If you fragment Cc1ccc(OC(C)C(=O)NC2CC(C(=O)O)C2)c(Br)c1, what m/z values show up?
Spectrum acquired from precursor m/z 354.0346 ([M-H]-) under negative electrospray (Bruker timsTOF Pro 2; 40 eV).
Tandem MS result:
78.920	423
96.046	54
114.055	36
124.040	23
183.975	63
184.961	999
255.998	26
Collision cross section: 176.5
